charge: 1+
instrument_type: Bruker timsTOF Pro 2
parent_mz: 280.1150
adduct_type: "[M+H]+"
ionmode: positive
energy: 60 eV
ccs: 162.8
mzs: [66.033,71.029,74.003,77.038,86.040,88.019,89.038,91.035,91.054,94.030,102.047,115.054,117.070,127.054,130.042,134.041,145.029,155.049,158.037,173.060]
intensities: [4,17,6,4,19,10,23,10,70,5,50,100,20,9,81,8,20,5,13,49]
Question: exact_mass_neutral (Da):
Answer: 279.1071
Question: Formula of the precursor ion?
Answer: C15H16F2NO2+
Question: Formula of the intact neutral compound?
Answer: C15H15F2NO2
Question: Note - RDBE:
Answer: 8
Question: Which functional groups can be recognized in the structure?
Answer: amide, benzene ring, pyrrolidine, furan
Question: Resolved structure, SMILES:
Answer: CCc1ccc2occ(C(=O)N3CC(F)C(F)C3)c2c1
